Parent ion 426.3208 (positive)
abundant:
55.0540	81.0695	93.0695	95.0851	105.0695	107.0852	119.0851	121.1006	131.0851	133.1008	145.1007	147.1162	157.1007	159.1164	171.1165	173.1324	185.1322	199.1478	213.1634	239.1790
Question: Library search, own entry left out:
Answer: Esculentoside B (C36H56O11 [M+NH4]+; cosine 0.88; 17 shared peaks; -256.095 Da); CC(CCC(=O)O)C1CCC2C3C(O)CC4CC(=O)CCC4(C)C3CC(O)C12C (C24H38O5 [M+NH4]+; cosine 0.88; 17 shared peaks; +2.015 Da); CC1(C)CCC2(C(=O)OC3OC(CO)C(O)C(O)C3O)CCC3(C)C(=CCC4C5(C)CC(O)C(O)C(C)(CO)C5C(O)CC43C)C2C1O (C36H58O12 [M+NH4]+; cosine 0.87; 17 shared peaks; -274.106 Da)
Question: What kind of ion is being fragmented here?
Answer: [M+NH4]+
Question: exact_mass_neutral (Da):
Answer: 408.2876
Question: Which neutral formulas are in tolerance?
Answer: C18H33FN10 (-1.0 ppm), C24H40O5 (-1.5 ppm), C22H39F3O3 (+4.5 ppm); 15 CHNOPSFCl formulas within 5 ppm
Question: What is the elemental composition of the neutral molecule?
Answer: C24H40O5
Question: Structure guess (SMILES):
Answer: CC(CCC(=O)O)C1CCC2C3C(O)CC4CC(O)CCC4(C)C3CC(O)C12C
Question: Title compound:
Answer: cholic acid
Question: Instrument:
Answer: Orbitrap ID-X
Question: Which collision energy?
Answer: 60% (normalized)
